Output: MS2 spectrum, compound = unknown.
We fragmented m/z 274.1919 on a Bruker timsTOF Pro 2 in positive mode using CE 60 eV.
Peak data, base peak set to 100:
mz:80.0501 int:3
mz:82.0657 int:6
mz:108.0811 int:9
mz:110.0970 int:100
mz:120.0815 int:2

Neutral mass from [M+H]+: 274.1919 - 1.0073 = 273.1846 Da.
6 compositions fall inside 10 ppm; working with C16H23N3O (+1.9 ppm; RDBE 7).
Candidate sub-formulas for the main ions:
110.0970 C7H12N+, loss of C9H12N2O
108.0811 C7H10N+, loss of C9H14N2O
82.0657 C5H8N+, loss of C11H16N2O
Q: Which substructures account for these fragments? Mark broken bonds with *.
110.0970 *C12CCCN1CCC2
This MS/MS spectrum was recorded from C1CCN2CCCC12C(=O)NCCc1ncccc1C, which has the formula C16H23N3O.
